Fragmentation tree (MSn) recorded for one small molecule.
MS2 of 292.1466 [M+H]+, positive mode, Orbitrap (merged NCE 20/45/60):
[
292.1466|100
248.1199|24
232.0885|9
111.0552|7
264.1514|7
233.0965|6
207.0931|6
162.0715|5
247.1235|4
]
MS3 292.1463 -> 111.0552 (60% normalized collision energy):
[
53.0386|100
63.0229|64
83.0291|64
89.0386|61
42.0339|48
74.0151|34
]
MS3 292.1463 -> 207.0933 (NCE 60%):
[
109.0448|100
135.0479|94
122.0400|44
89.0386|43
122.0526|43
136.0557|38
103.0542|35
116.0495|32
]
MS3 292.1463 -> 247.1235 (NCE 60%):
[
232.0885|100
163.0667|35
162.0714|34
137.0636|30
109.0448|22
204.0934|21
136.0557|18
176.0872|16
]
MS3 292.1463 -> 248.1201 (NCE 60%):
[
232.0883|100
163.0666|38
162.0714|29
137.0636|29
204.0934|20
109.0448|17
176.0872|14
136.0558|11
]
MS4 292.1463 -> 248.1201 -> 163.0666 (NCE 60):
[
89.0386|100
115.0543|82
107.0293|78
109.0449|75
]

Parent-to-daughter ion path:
C15H19FN3O2+ -(C10H12FNO)-> C5H7N2O+
C15H19FN3O2+ -(C4H7NO)-> C11H12FN2O+
C15H19FN3O2+ -(CH3NO)-> C14H16FN2O+
C15H19FN3O2+ -(C2H4O)-> C13H15FN3O+ -(C4H7NO)-> C9H8FN2+
FORMULA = C15H18FN3O2
SMILES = CC1CC(=O)NN=C1c1ccc(N2CCOCC2)c(F)c1
